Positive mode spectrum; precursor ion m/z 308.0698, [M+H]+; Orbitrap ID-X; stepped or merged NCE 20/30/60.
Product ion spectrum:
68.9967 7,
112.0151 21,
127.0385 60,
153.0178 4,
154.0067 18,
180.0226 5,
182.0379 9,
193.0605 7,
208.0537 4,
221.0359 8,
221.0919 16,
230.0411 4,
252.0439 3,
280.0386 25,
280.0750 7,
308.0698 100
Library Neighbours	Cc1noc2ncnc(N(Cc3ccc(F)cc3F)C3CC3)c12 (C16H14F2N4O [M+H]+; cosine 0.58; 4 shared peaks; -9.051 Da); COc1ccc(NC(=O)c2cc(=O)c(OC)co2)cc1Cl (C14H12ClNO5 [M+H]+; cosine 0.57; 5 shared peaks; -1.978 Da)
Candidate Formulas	C13H13N3O4S (-0.5 ppm), C11H7F2N7O2 (-1.3 ppm), C8H14ClN7O2S (+2.3 ppm); 29 CHNOPSFCl formulas within 5 ppm
Formula	C13H13N3O4S
Fragments	280.0386 C11H10N3O4S+; 154.0067 C5H4N3OS+; 127.0385 C6H7O3+
Smiles	COc1coc(C(=O)Nc2nnc(C3CCC3)s2)cc1=O
